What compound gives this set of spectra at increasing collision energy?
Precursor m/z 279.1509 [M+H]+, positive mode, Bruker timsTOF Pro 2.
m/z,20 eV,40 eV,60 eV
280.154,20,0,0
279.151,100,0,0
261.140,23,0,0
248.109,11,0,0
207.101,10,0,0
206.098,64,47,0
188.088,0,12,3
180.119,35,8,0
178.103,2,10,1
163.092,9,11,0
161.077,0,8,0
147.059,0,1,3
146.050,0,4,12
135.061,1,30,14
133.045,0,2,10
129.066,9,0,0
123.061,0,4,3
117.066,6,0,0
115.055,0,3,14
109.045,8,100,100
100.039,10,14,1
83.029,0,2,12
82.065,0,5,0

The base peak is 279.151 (C15H20FN2O2+) when the collision energy is low and 109.045 (C7H6F+) when it is high.
Molecular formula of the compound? C15H19FN2O2
2D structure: CNC(=O)CC(=O)N1CCCC1Cc1ccc(F)cc1
